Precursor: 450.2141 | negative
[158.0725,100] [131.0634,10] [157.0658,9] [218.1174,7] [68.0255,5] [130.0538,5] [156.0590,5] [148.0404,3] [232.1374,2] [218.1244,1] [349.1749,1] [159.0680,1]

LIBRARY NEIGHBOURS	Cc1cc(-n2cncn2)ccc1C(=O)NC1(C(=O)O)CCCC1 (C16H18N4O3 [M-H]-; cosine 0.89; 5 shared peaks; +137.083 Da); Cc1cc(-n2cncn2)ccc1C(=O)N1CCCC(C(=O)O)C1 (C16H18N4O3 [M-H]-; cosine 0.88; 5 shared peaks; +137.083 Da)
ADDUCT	[M+HCOO]-
CANDIDATE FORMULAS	C19H32FNO7 (-0.9 ppm), C23H27N5O2 (-1.4 ppm), C17H32ClF4N3O (-2.7 ppm), C15H32ClN9S (-7.6 ppm); 64 CHNOPSFCl formulas within 10 ppm
FORMULA	C23H27N5O2
PRECURSOR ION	C24H28N5O4-
RDBE	13
NAME	4-(2,6-dimethylmorpholine-4-carbonyl)-N-{[3-methyl-4-(1H-1,2,4-triazol-1-yl)phenyl]methyl}aniline
SMILES	Cc1cc(CNc2ccc(C(=O)N3CC(C)OC(C)C3)cc2)ccc1-n1cncn1
INSTRUMENT	Bruker timsTOF Pro 2
COLLISION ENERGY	60 eV
CCS	223.3
